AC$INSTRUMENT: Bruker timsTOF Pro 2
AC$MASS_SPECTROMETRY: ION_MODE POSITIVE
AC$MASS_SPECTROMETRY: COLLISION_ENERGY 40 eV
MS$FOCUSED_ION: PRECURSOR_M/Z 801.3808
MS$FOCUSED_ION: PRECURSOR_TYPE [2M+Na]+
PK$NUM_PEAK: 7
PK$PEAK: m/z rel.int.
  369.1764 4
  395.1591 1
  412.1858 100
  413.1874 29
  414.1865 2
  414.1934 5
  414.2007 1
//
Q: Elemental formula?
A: C20H27N3O5
